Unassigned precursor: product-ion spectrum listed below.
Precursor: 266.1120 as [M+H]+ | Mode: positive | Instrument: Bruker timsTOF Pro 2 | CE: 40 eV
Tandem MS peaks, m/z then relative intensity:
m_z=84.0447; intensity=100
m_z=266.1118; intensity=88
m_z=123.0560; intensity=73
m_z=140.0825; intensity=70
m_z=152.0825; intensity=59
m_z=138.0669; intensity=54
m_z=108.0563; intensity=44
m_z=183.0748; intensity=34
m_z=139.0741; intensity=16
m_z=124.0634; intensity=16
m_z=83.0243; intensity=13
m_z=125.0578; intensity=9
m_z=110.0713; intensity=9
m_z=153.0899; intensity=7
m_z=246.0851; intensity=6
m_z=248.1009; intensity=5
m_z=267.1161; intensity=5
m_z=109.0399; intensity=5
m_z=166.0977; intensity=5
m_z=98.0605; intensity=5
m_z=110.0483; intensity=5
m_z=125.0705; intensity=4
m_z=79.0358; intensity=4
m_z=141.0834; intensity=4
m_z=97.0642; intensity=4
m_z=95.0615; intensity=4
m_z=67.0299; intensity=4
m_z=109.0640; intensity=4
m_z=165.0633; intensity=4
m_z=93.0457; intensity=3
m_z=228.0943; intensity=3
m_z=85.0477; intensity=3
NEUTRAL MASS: 265.1038
PRECURSOR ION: C10H15F3N3O2+
NEUTRAL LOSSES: H2O (water) to 248.1009
FORMULA: C10H14F3N3O2
GROUPS: alcohol; methoxy; aniline nitrogen; pyrimidine; trifluoromethyl
SMILES: COc1cc(C)nc(NCCC(O)C(F)(F)F)n1
